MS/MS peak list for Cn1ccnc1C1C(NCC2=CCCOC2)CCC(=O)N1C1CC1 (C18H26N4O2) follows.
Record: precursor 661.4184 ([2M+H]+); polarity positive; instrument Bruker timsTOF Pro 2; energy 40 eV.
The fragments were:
+++, above 30% of base peak: m/z 274.1563, 331.2123
++, 5-30%: m/z 95.0502, 97.0660, 178.0987
